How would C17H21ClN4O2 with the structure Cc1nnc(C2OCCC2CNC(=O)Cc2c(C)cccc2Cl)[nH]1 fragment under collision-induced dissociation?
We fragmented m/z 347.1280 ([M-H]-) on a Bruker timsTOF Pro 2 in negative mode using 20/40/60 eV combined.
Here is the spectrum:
big peaks, 30-100%: 181.1088 [C8H13N4O-]	347.1278 [C17H20ClN4O2-]
mid-size peaks, 5-30%: 122.0719 [C6H8N3-]	151.0994 [C7H11N4-]	301.1173
small peaks, 0-5%: 96.0569 [C4H6N3-]	135.0804 [C9H11O-]	139.0324 [C8H8Cl-]	146.0228	207.0879 [C9H11N4O2-]
CCS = 193.5
